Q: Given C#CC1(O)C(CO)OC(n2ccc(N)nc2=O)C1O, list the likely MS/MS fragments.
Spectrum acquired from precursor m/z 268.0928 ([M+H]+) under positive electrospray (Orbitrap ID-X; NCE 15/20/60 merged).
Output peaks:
mz & height & label \\
69.044 & 0.03 & C3H5N2+ \\
95.024 & 0.09 & C4H3N2O+ \\
112.050 & 1.00 & C4H6N3O+ \\
